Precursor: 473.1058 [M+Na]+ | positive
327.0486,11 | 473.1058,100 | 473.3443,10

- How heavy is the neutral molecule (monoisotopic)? 450.1162
- Neutral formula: C21H22O11
- Sum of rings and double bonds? 11
- To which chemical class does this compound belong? Flavonoids / Flavonoid glycosides
- Natural-product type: Shikimates and Phenylpropanoids / Flavonoids / Dihydroflavonols
- Functional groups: ketone; phenol; alcohol; glycoside; benzene ring
- Structure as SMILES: CC1OC(OC2C(=O)c3c(O)cc(O)cc3OC2c2ccc(O)c(O)c2)C(O)C(O)C1O
- Proposed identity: Astilbin
- Instrument: Orbitrap ID-X
- Collision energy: stepped or merged NCE 20/45/60
